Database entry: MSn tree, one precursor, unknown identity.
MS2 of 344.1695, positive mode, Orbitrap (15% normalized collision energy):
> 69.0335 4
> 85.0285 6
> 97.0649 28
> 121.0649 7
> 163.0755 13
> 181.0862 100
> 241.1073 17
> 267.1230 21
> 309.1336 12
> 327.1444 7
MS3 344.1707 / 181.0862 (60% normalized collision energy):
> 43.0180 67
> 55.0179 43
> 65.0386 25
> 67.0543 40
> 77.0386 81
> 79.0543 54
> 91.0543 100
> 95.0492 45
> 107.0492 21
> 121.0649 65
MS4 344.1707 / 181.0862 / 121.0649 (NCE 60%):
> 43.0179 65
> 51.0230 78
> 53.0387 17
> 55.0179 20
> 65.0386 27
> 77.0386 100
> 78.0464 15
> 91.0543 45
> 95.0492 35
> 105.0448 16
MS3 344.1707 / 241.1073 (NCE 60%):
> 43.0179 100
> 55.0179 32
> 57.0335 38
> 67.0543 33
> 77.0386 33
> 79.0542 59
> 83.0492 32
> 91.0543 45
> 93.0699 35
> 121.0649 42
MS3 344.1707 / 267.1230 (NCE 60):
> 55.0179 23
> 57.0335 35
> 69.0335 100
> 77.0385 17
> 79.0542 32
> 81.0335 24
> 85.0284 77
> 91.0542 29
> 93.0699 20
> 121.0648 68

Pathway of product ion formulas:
C16H26NO7+, minus C6H13NO4 gives C10H13O3+, minus C2H4O2 gives C8H9O+
C16H26NO7+, minus C4H9NO2 gives C12H17O5+
C16H26NO7+, minus C2H7NO2 gives C14H19O5+
ADDUCT	[M+NH4]+
FORMULA	C16H22O7
SMILES	CC=CC(=O)OC1C=CC(O)C(OC(C)=O)CCC(=O)OC1C
